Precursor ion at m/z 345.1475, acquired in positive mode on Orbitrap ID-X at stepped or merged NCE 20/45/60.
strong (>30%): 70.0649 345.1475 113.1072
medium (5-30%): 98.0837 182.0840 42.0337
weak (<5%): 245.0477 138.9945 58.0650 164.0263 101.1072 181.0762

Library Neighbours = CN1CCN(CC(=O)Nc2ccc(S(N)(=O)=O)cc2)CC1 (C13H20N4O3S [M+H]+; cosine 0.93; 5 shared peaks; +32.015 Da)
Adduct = [M+H]+
Neutral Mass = 344.1404
Formula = C18H21ClN4O
Fragments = 245.0477 C13H10ClN2O+; 182.0840 C12H10N2+; 164.0263 C9H7ClN+; 113.1072 C6H13N2+; 98.0837 C5H10N2+; 70.0649 C4H8N+; 58.0650 C3H8N+; 42.0337 C2H4N+
Smiles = CN1CCN(CC(C#N)Cc2cc(-c3ccccc3Cl)on2)CC1
